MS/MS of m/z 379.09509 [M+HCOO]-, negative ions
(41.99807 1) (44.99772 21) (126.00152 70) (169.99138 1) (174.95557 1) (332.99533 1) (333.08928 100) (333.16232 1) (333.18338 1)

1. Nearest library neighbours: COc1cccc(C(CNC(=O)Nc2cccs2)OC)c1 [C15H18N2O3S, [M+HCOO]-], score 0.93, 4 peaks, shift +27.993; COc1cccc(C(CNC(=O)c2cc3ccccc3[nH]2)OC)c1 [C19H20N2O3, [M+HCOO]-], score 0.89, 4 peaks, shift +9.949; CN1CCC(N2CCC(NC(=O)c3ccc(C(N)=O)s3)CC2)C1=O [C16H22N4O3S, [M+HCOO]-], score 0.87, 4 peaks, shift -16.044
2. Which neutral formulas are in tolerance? C14H17F3N2O2S (+1.8 ppm), C11H25Cl2N2O3P (-3.3 ppm), C14H20FO6P (-3.8 ppm), C11H16ClF5N4 (-4.4 ppm); 43 CHNOPSFCl formulas within 5 ppm
3. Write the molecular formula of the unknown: C14H17F3N2O2S
4. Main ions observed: 333.08928 C14H16F3N2O2S-; 126.00152 C5H4NOS-
5. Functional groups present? amide, thiophene, trifluoromethyl
6. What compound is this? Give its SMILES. NC(=O)c1ccc(C(=O)NCC2CCC(C(F)(F)F)CC2)s1
7. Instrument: Orbitrap ID-X
8. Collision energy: 20% (normalized)
